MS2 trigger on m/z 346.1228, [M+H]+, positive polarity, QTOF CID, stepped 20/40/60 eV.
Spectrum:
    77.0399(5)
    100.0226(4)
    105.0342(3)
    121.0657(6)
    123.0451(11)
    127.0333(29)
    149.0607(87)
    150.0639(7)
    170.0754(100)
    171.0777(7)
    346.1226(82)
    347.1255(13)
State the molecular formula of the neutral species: C17H19N3O3S
From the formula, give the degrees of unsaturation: 10
Present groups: amide, aniline nitrogen, benzene ring, piperazine, thiazole
Predicted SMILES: O=C(Cc1ccc2c(c1)OCCO2)N1CCN(c2nccs2)CC1
What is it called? 2-(2,3-dihydro-1,4-benzodioxin-6-yl)-1-[4-(1,3-thiazol-2-yl)piperazin-1-yl]ethan-1-one
